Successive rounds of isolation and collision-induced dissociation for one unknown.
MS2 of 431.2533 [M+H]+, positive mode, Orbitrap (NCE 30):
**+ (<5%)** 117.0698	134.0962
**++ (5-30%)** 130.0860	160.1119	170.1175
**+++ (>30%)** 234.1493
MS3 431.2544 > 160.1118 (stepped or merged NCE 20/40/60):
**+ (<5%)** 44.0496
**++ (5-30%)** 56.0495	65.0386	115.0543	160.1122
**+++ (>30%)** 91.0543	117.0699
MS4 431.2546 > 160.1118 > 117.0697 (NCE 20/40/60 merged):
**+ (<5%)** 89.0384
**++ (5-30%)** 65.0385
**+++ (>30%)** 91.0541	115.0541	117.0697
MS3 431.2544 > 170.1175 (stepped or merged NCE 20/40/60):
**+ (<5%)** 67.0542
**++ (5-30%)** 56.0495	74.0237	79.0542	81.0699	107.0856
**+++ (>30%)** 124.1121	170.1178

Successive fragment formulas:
C24H35N2O5+ -(C13H21NO5)-> C11H14N+ -(C2H5N)-> C9H9+
C24H35N2O5+ -(C15H19NO3)-> C9H16NO2+
formula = C24H34N2O5
smiles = C(C)OC(=O)C(CCc1ccccc1)NC(C)C(=O)N1C(C(=O)O)CC2CCCCC21
name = trandolapril
